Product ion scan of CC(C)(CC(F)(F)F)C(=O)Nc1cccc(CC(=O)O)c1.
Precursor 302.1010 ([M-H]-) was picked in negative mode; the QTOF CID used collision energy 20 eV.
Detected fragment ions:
302.101(52) <C14H15F3NO3->
282.095(21) <C14H14F2NO3->
262.088(27) <C14H13FNO3->
258.111(498) <C13H15F3NO->
238.105(338) <C13H14F2NO->
218.098(1000) <C13H13FNO->
198.092(30) <C13H12NO->
170.098(124) <C12H12N->
